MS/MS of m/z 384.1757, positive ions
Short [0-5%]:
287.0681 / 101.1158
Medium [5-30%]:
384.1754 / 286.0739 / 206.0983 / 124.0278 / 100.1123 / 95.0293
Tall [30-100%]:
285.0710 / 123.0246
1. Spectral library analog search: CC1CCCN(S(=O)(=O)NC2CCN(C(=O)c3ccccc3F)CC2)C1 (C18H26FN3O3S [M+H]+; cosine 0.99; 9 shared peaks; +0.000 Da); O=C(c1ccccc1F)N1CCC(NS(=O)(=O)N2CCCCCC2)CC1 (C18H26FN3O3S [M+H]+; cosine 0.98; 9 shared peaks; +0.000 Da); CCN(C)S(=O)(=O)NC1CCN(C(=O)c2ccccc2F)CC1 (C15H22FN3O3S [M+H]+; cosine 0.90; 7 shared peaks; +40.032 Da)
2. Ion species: [M+H]+
3. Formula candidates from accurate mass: C18H26FN3O3S (+1.4 ppm), C16H31FNO4PS (-2.9 ppm), C20H27ClFNO3 (+5.4 ppm), C15H30NO8P (-6.5 ppm), C13H24ClF2N7O2 (+9.4 ppm); 79 CHNOPSFCl formulas within 10 ppm
4. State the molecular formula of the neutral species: C18H26FN3O3S
5. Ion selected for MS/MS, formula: C18H27FN3O3S+
6. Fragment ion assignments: 285.0710 C12H14FN2O3S+, 206.0983 C12H13FNO+, 123.0246 C7H4FO+, 100.1123 C6H14N+, 95.0293 C6H4F+
7. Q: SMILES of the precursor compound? CC1CCCCN1S(=O)(=O)NC1CCN(C(=O)c2ccccc2F)CC1
8. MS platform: Bruker timsTOF Pro 2
9. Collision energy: 20/40/60 eV combined
10. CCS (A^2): 184.5
